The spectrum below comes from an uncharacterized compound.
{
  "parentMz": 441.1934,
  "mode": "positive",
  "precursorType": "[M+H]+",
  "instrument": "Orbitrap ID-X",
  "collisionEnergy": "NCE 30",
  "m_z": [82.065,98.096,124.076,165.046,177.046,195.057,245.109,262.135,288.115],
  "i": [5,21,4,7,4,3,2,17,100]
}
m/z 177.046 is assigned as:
C9H6FN2O+
Molecular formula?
C23H25FN4O4
Identify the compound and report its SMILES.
COc1ccc(NC(=O)N2CCC(Cn3cnc4cc(F)ccc4c3=O)CC2)c(OC)c1
